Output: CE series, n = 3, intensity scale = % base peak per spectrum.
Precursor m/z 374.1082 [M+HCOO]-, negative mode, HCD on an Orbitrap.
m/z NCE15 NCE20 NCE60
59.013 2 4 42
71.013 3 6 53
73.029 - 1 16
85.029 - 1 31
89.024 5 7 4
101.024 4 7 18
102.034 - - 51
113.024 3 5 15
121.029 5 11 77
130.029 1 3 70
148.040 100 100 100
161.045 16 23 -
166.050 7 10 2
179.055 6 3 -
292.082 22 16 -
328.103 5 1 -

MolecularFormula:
C14H19NO8
Identify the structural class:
Organic oxygen compounds > Organooxygen compounds
Can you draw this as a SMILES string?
N#CC=C1C=CC(O)C(O)C1OC1OC(CO)C(O)C(O)C1O
Compound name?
Lithospermoside
Which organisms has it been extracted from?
Semiaquilegia adoxoides, Purshia mexicana, Tylosema fassoglense, Tylosema esculentum
